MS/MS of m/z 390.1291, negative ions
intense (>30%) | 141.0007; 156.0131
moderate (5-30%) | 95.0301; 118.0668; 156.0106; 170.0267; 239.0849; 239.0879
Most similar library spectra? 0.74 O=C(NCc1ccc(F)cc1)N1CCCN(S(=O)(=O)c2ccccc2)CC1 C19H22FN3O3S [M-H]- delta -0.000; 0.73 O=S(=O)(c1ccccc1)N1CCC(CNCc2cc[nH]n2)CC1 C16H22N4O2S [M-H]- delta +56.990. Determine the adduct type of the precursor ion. [M-H]-. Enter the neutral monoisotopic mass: 391.1366. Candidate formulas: C19H22FN3O3S (-0.5 ppm), C13H22ClN7O5 (-1.8 ppm), C13H28Cl2FN5OS (-3.0 ppm), C20H23FNO4P (+3.8 ppm), C14H25N5O4S2 (+4.0 ppm); 124 CHNOPSFCl formulas within 10 ppm. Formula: C19H22FN3O3S. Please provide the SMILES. O=C(NCc1ccccc1F)N1CCCN(S(=O)(=O)c2ccccc2)CC1. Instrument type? Bruker timsTOF Pro 2. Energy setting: 60 eV. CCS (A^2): 187.8.
